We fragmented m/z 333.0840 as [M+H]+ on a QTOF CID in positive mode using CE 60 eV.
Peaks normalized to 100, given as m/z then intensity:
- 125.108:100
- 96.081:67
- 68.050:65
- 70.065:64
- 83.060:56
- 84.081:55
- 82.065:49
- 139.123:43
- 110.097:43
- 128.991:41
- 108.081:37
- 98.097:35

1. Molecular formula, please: C14H18ClFN2O2S
2. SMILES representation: CN(C1CN2CCC1CC2)S(=O)(=O)c1cc(F)cc(Cl)c1
